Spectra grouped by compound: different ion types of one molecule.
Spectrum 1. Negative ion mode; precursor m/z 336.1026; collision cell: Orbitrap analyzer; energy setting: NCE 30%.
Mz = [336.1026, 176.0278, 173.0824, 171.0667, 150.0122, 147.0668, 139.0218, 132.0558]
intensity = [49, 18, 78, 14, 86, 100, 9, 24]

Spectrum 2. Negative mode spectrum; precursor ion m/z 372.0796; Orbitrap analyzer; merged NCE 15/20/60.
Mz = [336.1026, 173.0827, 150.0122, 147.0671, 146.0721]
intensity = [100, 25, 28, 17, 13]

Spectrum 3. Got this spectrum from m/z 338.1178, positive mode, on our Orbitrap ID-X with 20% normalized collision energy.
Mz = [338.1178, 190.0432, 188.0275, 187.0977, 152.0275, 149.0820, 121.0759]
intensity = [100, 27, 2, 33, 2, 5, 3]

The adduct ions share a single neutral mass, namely 337.1099 from 336.1026 as [M-H]-, 337.1102 from 372.0796 as [M+Cl]-, 337.1105 from 338.1178 as [M+H]+.
Q: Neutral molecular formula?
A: C16H15N7S
Q: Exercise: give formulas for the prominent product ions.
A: from the [M-H]- precursor, 176.0278 C8H6N3S-; 173.0824 C9H9N4-; 150.0122 C6H4N3S-; 147.0668 C7H7N4-; 132.0558 C7H6N3-
Q: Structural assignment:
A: Cc1cc(NC2CN(c3ncnc4ccsc34)C2)n2nccc2n1
